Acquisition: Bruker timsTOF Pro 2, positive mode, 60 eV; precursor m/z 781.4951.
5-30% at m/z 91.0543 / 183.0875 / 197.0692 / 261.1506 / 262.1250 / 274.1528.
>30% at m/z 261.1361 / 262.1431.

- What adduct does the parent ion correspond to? [2M+H]+
- Formula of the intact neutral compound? C24H30N4O
- Which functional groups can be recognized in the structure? primary amine; secondary amine; benzene ring; pyrazole
- Candidate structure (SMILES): Cc1ccc(-c2nn(Cc3ccccc3)cc2CNC2CCOC(CN)C2)cc1
- Putative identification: rac-(2R,4R)-2-(aminomethyl)-N-{[1-benzyl-3-(4-methylphenyl)-1H-pyrazol-4-yl]methyl}oxan-4-amine
